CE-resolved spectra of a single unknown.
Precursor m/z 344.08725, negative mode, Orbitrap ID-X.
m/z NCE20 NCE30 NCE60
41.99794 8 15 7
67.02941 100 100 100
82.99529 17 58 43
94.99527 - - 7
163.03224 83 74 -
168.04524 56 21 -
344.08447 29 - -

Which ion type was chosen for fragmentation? [M-H]-
Identify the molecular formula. C17H16FN3O2S
Which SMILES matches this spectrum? COc1ccc(C(=O)NCC(c2cccs2)n2cccn2)cc1F
